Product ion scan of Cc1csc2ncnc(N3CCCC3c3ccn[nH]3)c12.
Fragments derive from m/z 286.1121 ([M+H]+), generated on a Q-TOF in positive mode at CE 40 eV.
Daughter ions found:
77.0390 = 59; 80.0500 = 74; 81.0453 = 210; 81.0575 = 49; 94.0655 = 331; 104.0498 = 51; 119.0608 = 78; 121.0764 = 999; 149.0173 = 136; 150.0248 = 174; 166.0437 = 929; 178.0437 = 459; 286.1121 = 132
